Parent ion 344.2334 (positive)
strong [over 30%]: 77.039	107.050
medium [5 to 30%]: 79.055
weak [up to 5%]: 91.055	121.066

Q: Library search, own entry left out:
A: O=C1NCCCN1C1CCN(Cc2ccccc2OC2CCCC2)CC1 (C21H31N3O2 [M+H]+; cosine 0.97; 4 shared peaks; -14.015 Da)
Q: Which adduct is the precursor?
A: [M+H]+
Q: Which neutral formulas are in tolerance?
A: C12H31ClFN7O (-0.4 ppm), C20H29N3O2 (+0.4 ppm), C13H29N9S (-1.6 ppm), C10H27F2N9O2 (+1.6 ppm), C17H33N3O2S (-9.4 ppm); 19 CHNOPSFCl formulas within 10 ppm
Q: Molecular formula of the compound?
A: C20H29N3O2
Q: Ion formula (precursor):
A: C20H30N3O2+
Q: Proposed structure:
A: O=C1NCCN1C1CCN(Cc2ccccc2OC2CCCC2)CC1
Q: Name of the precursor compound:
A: 1-(1-{[2-(cyclopentyloxy)phenyl]methyl}piperidin-4-yl)imidazolidin-2-one
Q: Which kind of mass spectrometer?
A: Bruker timsTOF Pro 2
Q: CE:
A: 60 eV
Q: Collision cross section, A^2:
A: 182.6
